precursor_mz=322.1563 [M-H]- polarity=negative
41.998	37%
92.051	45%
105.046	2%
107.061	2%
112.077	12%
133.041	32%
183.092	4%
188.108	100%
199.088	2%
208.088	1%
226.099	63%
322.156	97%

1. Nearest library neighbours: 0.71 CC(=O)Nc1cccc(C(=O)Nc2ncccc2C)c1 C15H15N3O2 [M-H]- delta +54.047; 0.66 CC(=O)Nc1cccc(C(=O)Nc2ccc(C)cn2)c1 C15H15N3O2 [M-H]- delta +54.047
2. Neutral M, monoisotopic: 323.1634
3. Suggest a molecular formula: C19H21N3O2
4. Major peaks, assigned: 226.099 C13H12N3O-; 188.108 C12H14NO-; 92.051 C6H6N-
5. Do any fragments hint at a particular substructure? 41.998 = cyanate
6. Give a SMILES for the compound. Cc1ccnc(NC(=O)c2cccc(NC(=O)C3CCCC3)c2)c1
7. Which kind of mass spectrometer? Orbitrap ID-X, MSn scans merged into one pseudo-MS2
8. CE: stepped or merged NCE 20/40/45/60
